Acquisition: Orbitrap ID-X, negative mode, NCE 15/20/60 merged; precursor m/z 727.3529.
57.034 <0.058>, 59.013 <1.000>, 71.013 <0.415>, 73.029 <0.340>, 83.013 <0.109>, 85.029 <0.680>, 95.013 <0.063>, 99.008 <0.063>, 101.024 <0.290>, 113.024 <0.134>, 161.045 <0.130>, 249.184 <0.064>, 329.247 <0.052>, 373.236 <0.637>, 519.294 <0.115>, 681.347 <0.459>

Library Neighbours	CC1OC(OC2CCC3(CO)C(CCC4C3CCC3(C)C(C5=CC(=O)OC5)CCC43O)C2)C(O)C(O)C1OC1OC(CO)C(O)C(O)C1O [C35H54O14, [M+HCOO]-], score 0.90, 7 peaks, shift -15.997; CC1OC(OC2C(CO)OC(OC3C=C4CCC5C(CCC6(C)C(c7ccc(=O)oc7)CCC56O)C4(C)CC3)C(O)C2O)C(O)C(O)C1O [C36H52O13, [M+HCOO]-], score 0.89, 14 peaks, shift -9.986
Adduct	[M+HCOO]-
Formula	C35H54O13
Class	Lipids and lipid-like molecules > Steroids and steroid derivatives > Steroid lactones
Np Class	Terpenoids; Steroids
Smiles	CC1OC(OC2CCC3(C)C(CCC4C3CCC3(C)C(C5=CC(=O)OC5)CCC43O)C2)C(OC2OC(CO)C(O)C(O)C2O)C(O)C1O
